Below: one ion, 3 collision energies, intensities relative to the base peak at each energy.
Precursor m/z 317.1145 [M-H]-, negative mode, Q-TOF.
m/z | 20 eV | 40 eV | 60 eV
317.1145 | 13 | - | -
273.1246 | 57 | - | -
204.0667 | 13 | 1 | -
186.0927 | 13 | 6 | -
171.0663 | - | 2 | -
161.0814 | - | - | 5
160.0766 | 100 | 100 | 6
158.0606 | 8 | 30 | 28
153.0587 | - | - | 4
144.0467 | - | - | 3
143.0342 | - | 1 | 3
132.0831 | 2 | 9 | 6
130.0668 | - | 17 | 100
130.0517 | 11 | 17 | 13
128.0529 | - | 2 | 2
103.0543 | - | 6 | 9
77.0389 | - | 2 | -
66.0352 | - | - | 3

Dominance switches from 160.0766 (C10H10NO-) to 130.0668 (C9H8N-) across the collision energy range.
- Note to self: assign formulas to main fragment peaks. 273.1246 C15H17N2O3-; 204.0667 C11H10NO3-; 186.0927 C12H12NO-; 160.0766 C10H10NO-; 158.0606 C10H8NO-; 130.0668 C9H8N-; 130.0517 C5H8NO3-
- Deduce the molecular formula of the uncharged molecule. C16H18N2O5
- Name: 4-(1-methyl-2-oxo-1,2,3,4-tetrahydroquinoline-4-carbonyl)morpholine-3-carboxylic acid
- Structure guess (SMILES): C1CN(C(=O)C2CC(=O)N(C)c3ccccc32)C(C(=O)O)CO1
